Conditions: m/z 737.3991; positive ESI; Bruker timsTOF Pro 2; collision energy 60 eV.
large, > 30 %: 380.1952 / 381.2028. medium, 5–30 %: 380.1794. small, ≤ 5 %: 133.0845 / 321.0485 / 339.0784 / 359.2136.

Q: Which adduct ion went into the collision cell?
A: [2M+Na]+
Q: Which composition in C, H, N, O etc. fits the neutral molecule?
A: C20H27N3O3
Q: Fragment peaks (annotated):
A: 380.1952 C20H27N3NaO3+
